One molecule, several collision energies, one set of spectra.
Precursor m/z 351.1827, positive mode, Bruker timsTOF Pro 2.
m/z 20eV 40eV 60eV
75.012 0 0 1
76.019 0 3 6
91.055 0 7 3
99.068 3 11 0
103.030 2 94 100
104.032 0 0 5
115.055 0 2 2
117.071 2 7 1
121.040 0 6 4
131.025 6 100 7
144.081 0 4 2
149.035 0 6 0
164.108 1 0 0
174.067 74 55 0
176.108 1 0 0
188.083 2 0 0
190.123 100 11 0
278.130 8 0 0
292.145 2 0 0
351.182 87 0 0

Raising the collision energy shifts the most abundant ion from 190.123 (C12H16NO+) to 103.030 (C6H3N2+).
Ion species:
[M+H]+
Determine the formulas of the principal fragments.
190.123 C12H16NO+; 174.067 C9H8N3O+; 131.025 C7H3N2O+; 103.030 C6H3N2+
Anyone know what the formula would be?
C20H22N4O2
Suggested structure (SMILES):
O=C(c1ccc(C#N)cn1)N(C)CC1OCCN(C)C1c1ccccc1
